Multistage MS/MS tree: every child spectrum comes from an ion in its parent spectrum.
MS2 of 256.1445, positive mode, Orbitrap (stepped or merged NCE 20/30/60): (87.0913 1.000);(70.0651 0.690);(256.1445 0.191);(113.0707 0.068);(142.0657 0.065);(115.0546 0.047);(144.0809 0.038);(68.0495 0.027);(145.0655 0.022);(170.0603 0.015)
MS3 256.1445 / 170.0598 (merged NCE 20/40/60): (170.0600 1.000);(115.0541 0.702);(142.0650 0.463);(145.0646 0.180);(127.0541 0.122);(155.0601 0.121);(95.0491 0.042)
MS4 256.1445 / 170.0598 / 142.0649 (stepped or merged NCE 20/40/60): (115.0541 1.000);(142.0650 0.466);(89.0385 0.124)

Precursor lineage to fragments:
C15H18N3O+, minus C4H10N2 gives C11H8NO+, minus CO gives C10H8N+
Determine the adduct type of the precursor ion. [M+H]+
Formula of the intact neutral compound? C15H17N3O
Structure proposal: O=C(Nc1cccc2ccccc12)NC1CCNC1
